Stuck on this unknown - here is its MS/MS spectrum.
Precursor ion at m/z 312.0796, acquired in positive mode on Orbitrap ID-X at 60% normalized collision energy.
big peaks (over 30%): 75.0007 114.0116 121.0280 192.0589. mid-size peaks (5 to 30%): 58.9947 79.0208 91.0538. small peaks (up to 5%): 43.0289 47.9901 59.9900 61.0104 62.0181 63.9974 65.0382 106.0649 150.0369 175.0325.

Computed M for [M+H]+: 312.0796 - 1.0073 = 311.0723
Mass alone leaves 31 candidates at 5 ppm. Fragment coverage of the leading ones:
C11H14ClN7S +1.1 ppm, 97%
C16H13N3O2S -1.7 ppm, 100%
C8H15ClFN7OS -2.6 ppm, 100%
C9H10FN9OS +3.3 ppm, 88%
Candidate C16H13N3O2S preferred (-1.7 ppm, RDBE 12); candidates such as C8H15ClFN7OS achieve the same coverage only with more heteroatom kinds.
Product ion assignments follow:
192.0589 C9H10N3S+, loss of C7H4O2
175.0325 C9H7N2S+, loss of C7H7NO2
121.0280 C7H5O2+, loss of C9H9N3S
114.0116 C3H4N3S+, loss of C13H10O2
91.0538 C7H7+, loss of C9H7N3O2S; benzyl/tropylium
65.0382 C5H5+, loss of C11H9N3O2S
Cleaved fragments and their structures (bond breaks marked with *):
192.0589 *Nc1nnc(Cc2ccccc2)s1
175.0325 *c1nnc(Cc2ccccc2)s1
121.0280 *C(=O)c1ccccc1O
114.0116 *Cc1nnc(N*)s1
The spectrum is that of N-(5-benzyl-1,3,4-thiadiazol-2-yl)-2-hydroxybenzamide, C16H13N3O2S, SMILES O=C(Nc1nnc(Cc2ccccc2)s1)c1ccccc1O.
